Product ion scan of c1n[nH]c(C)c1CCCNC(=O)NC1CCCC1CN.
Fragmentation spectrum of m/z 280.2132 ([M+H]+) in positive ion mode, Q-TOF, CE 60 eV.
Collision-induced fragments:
77.039 [6] = C6H5+
79.055 [16] = C6H7+
81.070 [31] = C6H9+
83.073 [2] = C5H9N+
95.061 [100] = C5H7N2+
98.097 [6] = C6H12N+
123.093 [14] = C7H11N2+
Ion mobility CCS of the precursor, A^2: 164.0
